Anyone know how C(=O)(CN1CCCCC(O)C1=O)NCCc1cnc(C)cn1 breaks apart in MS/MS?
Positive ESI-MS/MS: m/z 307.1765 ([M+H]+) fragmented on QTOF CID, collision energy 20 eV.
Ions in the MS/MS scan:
pico m/z 114.0921, int. 80 [C6H12NO+]
pico m/z 142.0871, int. 342 [C7H12NO2+]
pico m/z 169.0981, int. 23 [C8H13N2O2+]
pico m/z 170.0818, int. 999 [C8H12NO3+]
pico m/z 289.1673, int. 76 [C15H21N4O2+]
pico m/z 307.1774, int. 106 [C15H23N4O3+]
Ion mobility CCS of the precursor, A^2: 165.4
